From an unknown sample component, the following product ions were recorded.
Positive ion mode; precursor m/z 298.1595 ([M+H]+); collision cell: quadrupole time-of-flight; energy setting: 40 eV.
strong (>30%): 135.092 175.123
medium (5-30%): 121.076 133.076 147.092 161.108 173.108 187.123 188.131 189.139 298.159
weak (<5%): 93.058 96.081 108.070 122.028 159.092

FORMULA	C14H23N3O2S
RDBE	5
SMILES	N(C)(CC1CCCN(c2cc(C)ccn2)C1)S(C)(=O)=O
NAME	N-methyl-N-{[1-(4-methylpyridin-2-yl)piperidin-3-yl]methyl}methanesulfonamide
